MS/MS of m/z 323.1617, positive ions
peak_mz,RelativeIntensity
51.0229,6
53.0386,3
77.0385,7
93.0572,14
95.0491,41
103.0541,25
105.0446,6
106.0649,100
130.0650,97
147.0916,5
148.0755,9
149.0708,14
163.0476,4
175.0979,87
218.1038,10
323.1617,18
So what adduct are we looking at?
[M+H]+
Which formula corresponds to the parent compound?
C17H18N6O
Formula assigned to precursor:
C17H19N6O+
Identify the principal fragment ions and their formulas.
218.1038 C10H12N5O+, 175.0979 C9H11N4+, 149.0708 C8H9N2O+, 106.0649 C7H8N+, 93.0572 C6H7N+
Translate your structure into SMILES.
C(NC(=O)NCCc1ccncc1)c1cn(-c2ccccc2)nn1
MS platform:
Orbitrap ID-X, MSn scans merged into one pseudo-MS2
CE:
stepped or merged NCE 15/20/40/60
